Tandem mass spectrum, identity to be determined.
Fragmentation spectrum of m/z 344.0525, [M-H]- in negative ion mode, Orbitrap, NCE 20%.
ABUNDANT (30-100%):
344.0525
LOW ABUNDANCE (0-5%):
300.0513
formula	C16H15N3O2S2
groups	amide, benzene ring, thiazole
smiles	O=C(Nc1nc2ccc3scnc3c2s1)C1OCC2CCCC21
